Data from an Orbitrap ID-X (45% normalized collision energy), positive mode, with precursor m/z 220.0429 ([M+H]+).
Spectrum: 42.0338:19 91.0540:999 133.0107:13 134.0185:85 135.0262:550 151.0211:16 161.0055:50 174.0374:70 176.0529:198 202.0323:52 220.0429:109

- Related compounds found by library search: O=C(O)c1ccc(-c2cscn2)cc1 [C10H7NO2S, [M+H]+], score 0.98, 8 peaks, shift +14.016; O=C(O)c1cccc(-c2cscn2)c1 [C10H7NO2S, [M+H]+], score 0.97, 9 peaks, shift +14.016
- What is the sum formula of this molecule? C11H9NO2S
- How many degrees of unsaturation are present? 8
- Canonical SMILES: Cc1nc(-c2ccc(C(=O)O)cc2)cs1
